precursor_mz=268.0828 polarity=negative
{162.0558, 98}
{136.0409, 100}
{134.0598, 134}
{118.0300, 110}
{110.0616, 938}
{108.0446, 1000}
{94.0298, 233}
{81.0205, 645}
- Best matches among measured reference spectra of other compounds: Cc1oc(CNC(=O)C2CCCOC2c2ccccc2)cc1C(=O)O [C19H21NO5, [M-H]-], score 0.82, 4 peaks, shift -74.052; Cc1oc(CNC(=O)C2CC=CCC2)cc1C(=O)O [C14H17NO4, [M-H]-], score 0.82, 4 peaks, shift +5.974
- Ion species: [M-H]-
- Based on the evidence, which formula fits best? C12H15NO6
- Suggested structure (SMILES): Cc1oc(CNC(=O)C2COCCO2)cc1C(=O)O
- MS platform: Bruker timsTOF Pro 2
- Collision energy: 60 eV
- Collision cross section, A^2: 174.7
